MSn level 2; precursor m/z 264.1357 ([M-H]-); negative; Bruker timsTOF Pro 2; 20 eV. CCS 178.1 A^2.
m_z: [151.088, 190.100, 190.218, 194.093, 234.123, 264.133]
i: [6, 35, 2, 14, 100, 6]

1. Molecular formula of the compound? C13H19N3O3
2. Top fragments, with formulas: 234.123 C12H16N3O2-; 194.093 C9H12N3O2-; 151.088 C8H11N2O-
3. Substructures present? amide, pyrazole
4. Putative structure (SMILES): CC1Cc2c(C(=O)NC3(C)COC3)n[nH]c2C(C)O1
5. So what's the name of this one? rac-(5R,7S)-5,7-dimethyl-N-(3-methyloxetan-3-yl)-1H,4H,5H,7H-pyrano[3,4-c]pyrazole-3-carboxamide
